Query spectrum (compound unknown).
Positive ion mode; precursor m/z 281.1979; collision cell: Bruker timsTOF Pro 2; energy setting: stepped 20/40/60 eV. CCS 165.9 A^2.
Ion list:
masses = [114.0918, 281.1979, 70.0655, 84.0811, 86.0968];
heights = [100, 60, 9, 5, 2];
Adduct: [M+H]+
Formula: C14H24N4O2
Smiles: CC(C)(C)C(=O)Nc1ccn(CCN2CCOCC2)n1
